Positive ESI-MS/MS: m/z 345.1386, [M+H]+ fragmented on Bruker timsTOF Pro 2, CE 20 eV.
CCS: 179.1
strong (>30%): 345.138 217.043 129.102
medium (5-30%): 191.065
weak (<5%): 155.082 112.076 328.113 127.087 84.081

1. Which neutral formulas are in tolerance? C17H20N4O2S (+1.8 ppm), C9H16F4N8O2 (-5.6 ppm), C16H24O6S (+5.7 ppm); 72 CHNOPSFCl formulas within 10 ppm
2. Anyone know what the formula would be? C17H20N4O2S
3. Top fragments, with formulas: 217.043 C11H9N2OS+; 191.065 C10H11N2S+; 155.082 C7H11N2O2+; 129.102 C6H13N2O+; 112.076 C6H10NO+
4. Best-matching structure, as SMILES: Cc1cc(-c2ncccc2NC(=O)N2CCCC(C(N)=O)C2)cs1
5. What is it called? N1-[2-(5-methylthiophen-3-yl)pyridin-3-yl]piperidine-1,3-dicarboxamide
